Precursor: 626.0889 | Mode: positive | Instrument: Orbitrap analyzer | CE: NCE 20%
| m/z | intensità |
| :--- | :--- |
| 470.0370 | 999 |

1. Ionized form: [M+H]+
2. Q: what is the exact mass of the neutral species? 625.0815
3. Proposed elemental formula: C26H17ClF9N3O3
4. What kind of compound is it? Benzenoids > Naphthalenes > Naphthalenecarboxylic acids and derivatives
5. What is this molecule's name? Afoxolaner
6. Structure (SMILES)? c12ccccc1c(C(=O)NCC(=O)NCC(F)(F)F)ccc2C1=NOC(c2cc(Cl)cc(C(F)(F)F)c2)(C(F)(F)F)C1
